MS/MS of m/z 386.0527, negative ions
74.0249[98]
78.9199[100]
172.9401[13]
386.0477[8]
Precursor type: [M-H]-. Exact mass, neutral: 387.0594. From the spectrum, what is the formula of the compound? C15H19BrFN3O3. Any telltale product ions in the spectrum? 78.9199 = bromide, 74.0249 = glycinate. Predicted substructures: carboxylic acid, amide, tertiary amine, benzene ring, piperazine, aryl fluoride, aryl bromide. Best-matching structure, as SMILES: O=C(O)CNC(=O)CN1CCN(Cc2ccc(Br)cc2F)CC1. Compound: 2-(2-{4-[(4-bromo-2-fluorophenyl)methyl]piperazin-1-yl}acetamido)acetic acid. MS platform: Bruker timsTOF Pro 2. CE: 40 eV. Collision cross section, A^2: 191.0.
